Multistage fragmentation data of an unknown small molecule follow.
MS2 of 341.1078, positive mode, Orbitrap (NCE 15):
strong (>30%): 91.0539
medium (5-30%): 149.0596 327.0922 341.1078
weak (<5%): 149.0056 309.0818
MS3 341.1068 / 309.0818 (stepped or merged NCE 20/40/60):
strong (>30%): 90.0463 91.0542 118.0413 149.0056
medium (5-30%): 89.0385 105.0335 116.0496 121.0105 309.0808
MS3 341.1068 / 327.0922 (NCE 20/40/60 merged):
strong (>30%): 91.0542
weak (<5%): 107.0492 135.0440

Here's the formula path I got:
C17H17N4O2S+, minus CH4O gives C16H13N4OS+
C17H17N4O2S+, minus CH2 gives C16H15N4O2S+
- Adduct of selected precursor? [M+H]+
- What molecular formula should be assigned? C17H16N4O2S
- Which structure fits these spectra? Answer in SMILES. COC(=O)c1ccc(CSc2nnnn2Cc2ccccc2)cc1
